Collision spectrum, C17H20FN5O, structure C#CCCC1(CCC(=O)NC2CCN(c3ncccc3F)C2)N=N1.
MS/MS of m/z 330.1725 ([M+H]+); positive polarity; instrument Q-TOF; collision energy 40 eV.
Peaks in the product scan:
```
(165.083 100) [C9H10FN2+]
(125.051 35) [C6H6FN2+]
(77.039 35) [C6H5+]
(91.055 25) [C7H7+]
(96.025 19) [C5H3FN+]
(150.060 14) [C8H7FN2+]
(137.052 12) [C7H6FN2+]
(123.036 12) [C6H4FN2+]
```
